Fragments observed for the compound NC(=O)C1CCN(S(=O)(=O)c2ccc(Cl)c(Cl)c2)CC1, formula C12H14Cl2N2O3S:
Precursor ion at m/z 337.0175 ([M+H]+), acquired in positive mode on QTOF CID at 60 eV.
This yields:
+++ over 30%:
108.984, 144.961
++ 5 to 30%:
74.015, 82.065, 172.967
